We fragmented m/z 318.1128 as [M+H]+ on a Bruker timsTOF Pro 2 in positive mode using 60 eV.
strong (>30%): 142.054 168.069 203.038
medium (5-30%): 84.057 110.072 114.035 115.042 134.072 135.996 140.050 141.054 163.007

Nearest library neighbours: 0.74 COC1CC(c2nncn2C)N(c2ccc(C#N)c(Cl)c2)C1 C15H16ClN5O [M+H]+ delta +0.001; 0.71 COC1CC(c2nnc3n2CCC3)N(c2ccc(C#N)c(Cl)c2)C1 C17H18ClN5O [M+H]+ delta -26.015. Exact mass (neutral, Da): 317.1043. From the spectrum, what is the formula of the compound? C15H16ClN5O. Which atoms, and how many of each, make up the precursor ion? C15H17ClN5O+. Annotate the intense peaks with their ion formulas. 203.038 C11H8ClN2+; 163.007 C8H4ClN2+; 115.042 C8H5N+; 114.035 C8H4N+; 84.057 C3H6N3+. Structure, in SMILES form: COC1CC(c2nc(C)n[nH]2)N(c2ccc(C#N)c(Cl)c2)C1.
